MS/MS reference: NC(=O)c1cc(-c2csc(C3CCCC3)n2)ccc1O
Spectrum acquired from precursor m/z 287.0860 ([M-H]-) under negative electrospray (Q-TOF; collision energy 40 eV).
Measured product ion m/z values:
MAJOR, over 30% at m/z 147.9988 149.0067 174.0016 269.0750.
MODERATE, 5 to 30% at m/z 172.9939 192.0124 244.0796 287.0858.
Collision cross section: 173.7
